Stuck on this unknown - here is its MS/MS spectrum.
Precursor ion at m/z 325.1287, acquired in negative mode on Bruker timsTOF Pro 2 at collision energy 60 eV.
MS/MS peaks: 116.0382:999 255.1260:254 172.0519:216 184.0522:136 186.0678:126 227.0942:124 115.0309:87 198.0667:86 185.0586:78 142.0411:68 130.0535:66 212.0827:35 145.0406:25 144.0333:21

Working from [M-H]-: M = 325.1287 + 1.0073 = 326.1360 Da.
Accurate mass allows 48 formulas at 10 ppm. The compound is C15H17F3N4O (+1.6 ppm, 8 rings plus double bonds).
Taking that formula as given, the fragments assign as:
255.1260 C14H15N4O-, loss of CHF3
227.0942 C12H11N4O-, loss of C3H5F3
198.0667 C11H8N3O-, loss of C4H8F3N
186.0678 C10H8N3O-, loss of C5H8F3N
184.0522 C10H6N3O-, loss of C5H10F3N
172.0519 C9H6N3O-, loss of C6H10F3N
116.0382 C7H4N2-, loss of C8H12F3N2O
The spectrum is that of 5-[4-(1,1,1-trifluoropropan-2-yl)piperazine-1-carbonyl]-1H-1,3-benzodiazole, C15H17F3N4O, SMILES C1CN(C(C)C(F)(F)F)CCN1C(=O)c1ccc2[nH]cnc2c1.
